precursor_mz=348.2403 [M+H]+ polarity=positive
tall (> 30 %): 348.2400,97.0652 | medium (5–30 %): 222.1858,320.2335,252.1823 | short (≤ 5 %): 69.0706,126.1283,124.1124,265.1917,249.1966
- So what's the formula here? C18H29N5O2
- Annotated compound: N-[1-(1-ethylcyclopropanecarbonyl)-6,6-dimethylazepan-4-yl]-2-(1H-1,2,3-triazol-1-yl)acetamide
- Enter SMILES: CCC1(C(=O)N2CCC(NC(=O)Cn3ccnn3)CC(C)(C)C2)CC1
- Which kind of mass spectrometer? Bruker timsTOF Pro 2
- Collision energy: 20 eV
- CCS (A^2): 180.1
